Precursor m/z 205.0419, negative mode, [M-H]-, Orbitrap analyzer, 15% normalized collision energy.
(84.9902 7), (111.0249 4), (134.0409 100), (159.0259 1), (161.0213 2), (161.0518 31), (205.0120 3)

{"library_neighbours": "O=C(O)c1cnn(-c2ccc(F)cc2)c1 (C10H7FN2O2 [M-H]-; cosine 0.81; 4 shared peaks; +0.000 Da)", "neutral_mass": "206.0492", "formula": "C10H7FN2O2", "precursor_ion": "C10H6FN2O2-", "fragments": "161.0518 C9H6FN2-; 111.0249 C6H4FO-", "groups": "carboxylic acid, benzene ring, pyrazole, aryl fluoride", "name": "2-fluoro-6-(1H-pyrazol-1-yl)benzoic acid", "smiles": "O=C(O)c1c(F)cccc1-n1cccn1"}
